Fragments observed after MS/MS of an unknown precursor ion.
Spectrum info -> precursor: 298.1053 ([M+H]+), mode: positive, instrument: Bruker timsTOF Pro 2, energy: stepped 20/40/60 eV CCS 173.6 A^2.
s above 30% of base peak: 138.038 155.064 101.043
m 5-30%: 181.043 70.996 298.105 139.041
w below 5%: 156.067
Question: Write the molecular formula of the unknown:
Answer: C13H19N3OS2
Question: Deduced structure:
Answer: O=C(NCc1csc(C2CC2)n1)NC1CCCSC1
